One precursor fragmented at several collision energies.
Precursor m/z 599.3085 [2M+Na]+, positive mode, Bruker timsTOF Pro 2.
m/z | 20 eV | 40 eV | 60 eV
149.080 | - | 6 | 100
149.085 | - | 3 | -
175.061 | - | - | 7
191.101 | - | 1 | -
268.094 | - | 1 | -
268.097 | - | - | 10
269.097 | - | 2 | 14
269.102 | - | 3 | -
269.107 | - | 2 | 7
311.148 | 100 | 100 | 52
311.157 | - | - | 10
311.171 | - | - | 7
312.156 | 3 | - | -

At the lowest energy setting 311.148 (C15H20N4NaO2+) is the base peak; at the highest, 149.080 (C5H10N4Na+) is.
Dominant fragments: 311.148 C15H20N4NaO2+, 149.080 C5H10N4Na+. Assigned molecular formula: C15H20N4O2. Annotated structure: CC(C)Oc1ccccc1C(=O)NCCc1nncn1C.
